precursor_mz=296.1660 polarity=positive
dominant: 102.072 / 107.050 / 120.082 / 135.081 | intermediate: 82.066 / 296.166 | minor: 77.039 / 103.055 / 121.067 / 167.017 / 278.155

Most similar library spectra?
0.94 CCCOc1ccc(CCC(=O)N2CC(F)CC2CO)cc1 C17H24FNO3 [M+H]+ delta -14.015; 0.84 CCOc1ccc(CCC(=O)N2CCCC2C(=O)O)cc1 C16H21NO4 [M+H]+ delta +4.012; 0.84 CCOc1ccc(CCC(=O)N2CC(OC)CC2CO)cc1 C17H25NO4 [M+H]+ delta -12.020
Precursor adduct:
[M+H]+
Which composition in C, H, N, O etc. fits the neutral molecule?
C16H22FNO3
Assigned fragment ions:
135.081 C9H11O+; 120.082 C5H11FNO+; 102.072 C5H9FN+; 82.066 C5H8N+; 77.039 C6H5+
Give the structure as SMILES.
CCOc1ccc(CCC(=O)N2CC(F)CC2CO)cc1
MS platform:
Bruker timsTOF Pro 2
Which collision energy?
stepped 20/40/60 eV
CCS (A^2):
165.5
